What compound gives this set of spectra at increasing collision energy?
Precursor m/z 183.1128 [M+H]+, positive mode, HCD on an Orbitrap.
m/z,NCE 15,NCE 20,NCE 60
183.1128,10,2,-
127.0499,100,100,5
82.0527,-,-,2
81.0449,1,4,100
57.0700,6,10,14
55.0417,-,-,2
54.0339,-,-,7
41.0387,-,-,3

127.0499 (C5H7N2O2+) is most intense at low collision energy but is overtaken by 81.0449 (C4H5N2+) at high collision energy.
Fragments	127.0499 C5H7N2O2+; 81.0449 C4H5N2+; 57.0700 C4H9+
Formula	C9H14N2O2
Smiles	CC(C)(C)n1cc(CC(=O)O)cn1
